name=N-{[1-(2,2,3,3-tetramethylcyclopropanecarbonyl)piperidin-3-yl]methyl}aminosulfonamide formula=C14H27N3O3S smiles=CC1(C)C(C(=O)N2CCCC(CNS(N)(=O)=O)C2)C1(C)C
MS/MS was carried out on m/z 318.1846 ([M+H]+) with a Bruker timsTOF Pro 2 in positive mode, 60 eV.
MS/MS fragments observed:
(69.070 11) (70.066 7) (79.055 6) (82.065 7) (83.086 21) (84.081 14) (95.050 17) (96.082 22) (97.101 71) (98.097 100) (113.108 5) (115.124 42) (125.097 77) (141.103 5) (177.070 11) (194.154 5)
